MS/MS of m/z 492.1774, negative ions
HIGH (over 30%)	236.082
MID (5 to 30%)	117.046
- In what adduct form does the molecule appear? [M+HCOO]-
- Which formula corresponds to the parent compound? C25H25N3O5
- Any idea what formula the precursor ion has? C26H26N3O7-
- Instrument: Orbitrap ID-X
- Energy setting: 60% (normalized)
